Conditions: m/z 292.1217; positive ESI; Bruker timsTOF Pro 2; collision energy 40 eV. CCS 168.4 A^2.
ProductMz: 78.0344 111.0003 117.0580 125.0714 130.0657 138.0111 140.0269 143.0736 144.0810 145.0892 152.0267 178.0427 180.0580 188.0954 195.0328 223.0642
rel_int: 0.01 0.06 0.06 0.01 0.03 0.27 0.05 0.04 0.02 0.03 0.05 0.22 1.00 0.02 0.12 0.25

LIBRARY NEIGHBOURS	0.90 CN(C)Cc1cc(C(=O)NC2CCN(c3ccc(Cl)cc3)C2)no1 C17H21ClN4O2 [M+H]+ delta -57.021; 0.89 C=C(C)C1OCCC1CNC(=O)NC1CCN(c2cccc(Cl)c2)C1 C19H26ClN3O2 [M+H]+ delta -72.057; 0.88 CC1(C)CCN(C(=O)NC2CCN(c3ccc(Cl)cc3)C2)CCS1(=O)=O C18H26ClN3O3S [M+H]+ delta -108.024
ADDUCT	[M+H]+
FORMULA	C15H18ClN3O
SMILES	C=C1CN(C(=O)NC2CCN(c3ccc(Cl)cc3)C2)C1
